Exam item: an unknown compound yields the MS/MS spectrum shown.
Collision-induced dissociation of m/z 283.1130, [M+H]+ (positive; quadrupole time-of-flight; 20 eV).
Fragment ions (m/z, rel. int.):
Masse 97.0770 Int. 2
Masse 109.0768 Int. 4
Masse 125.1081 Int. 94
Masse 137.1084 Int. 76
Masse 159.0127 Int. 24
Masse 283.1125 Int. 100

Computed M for [M+H]+: 283.1130 - 1.0073 = 282.1057
Taking C13H16ClFN4 from the 30 candidates at 10 ppm (+3.4 ppm error, RDBE 7).
Key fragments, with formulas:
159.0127 C6H5ClFN2+, loss of C7H12N2
137.1084 C8H13N2+, loss of C5H4ClFN2
125.1081 C7H13N2+, loss of C6H4ClFN2
109.0768 C6H9N2+, loss of C7H8ClFN2
The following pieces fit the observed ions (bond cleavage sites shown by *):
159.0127 *CNc1ncc(F)cc1Cl
137.1084 *Cc1c(C)nn(CC)c1C
125.1081 *c1c(C)nn(CC)c1C
It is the C13H16ClFN4 compound drawn as CCn1nc(C)c(CNc2ncc(F)cc2Cl)c1C.
